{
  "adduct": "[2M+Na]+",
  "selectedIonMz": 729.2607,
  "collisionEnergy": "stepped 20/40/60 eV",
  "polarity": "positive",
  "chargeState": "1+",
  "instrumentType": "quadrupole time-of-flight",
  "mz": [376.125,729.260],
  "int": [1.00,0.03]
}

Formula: C17H18F3N3O2
